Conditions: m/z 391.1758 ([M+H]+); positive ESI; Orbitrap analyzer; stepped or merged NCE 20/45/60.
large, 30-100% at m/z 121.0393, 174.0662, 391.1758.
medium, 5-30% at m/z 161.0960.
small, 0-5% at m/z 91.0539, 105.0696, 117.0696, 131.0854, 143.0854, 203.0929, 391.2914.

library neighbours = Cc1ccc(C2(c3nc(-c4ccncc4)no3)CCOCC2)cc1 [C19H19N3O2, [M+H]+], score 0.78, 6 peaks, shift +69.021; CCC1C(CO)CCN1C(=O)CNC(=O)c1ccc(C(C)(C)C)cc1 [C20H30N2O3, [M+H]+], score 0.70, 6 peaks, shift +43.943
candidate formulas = C14H23F5N4O3 (-1.3 ppm), C17H22F4N4O2 (+1.6 ppm), C22H22N4O3 (-1.7 ppm); 56 CHNOPSFCl formulas within 5 ppm
formula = C22H22N4O3
smiles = O=C(N1CC(c2nc(-c3ccncc3)no2)C1)C1(c2ccccc2)CCOCC1
